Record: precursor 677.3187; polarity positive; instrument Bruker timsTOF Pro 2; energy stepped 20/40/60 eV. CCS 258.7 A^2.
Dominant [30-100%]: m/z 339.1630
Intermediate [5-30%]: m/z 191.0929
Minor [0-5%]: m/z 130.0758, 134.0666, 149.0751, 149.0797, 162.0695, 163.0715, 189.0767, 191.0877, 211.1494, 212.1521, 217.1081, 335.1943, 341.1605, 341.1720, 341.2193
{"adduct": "[2M+H]+", "formula": "C19H19FN4O", "fragments": "191.0929 C9H11N4O+", "smiles": "Cc1nc2cc(C(=O)N(C)C(c3ccc(F)cc3)C3CC3)cnc2[nH]1"}
